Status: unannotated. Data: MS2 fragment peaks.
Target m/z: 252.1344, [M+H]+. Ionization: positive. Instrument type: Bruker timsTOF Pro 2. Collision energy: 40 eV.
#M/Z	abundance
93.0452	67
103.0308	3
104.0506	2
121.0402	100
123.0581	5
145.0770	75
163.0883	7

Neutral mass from [M+H]+: 252.1344 - 1.0073 = 251.1271 Da.
8 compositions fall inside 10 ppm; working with C12H17N3O3 (+0.5 ppm; RDBE 6).
Fragment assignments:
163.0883 C9H11N2O+, loss of C3H7NO2
145.0770 C9H9N2+, loss of C3H9NO3
123.0581 C6H7N2O+, loss of C6H11NO2
121.0402 C6H5N2O+, loss of C6H13NO2
103.0308 C6H3N2+, loss of C6H15NO3
93.0452 C5H5N2+, loss of C7H13NO3
Verdict: CC(C)Nc1ncccc1C(=O)NC(C)C(=O)O (formula C12H17N3O3).
